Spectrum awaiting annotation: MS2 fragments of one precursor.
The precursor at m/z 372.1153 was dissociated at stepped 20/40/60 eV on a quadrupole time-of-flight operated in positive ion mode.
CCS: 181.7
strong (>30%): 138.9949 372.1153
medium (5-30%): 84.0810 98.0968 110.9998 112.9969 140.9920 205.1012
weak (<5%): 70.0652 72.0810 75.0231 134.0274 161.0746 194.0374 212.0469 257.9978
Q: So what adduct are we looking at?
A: [M+H]+
Q: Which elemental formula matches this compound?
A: C16H22ClN3O3S
Q: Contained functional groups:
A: amide; tertiary amine; sulfonamide; benzene ring; pyrrolidine; aryl chloride
Q: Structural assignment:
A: O=C(c1cccc(Cl)c1)N1CC(S(=O)(=O)NCCN2CCCC2)C1
Q: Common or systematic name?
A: 1-(3-chlorobenzoyl)-N-[2-(pyrrolidin-1-yl)ethyl]azetidine-3-sulfonamide
